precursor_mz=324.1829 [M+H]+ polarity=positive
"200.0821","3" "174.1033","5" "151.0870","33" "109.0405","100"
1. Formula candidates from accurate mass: C18H21N5O (+3.1 ppm), C14H26FNO6 (+3.7 ppm), C12H23F2N5O3 (-3.9 ppm), C18H29NS2 (+4.6 ppm); 21 CHNOPSFCl formulas within 10 ppm
2. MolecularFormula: C18H21N5O
3. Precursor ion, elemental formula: C18H22N5O+
4. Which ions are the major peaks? 174.1033 C10H12N3+, 151.0870 C8H11N2O+, 109.0405 C5H5N2O+
5. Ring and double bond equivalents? 11
6. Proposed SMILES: Cc1ccc(-c2ncc[nH]2)cc1NC(=O)c1cc(C)n(C(C)C)n1
7. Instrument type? Bruker timsTOF Pro 2
8. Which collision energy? 40 eV
9. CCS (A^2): 188.8
